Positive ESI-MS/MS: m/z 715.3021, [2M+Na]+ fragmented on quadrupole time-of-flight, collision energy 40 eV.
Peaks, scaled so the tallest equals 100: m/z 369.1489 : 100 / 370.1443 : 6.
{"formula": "C16H22N6OS"}
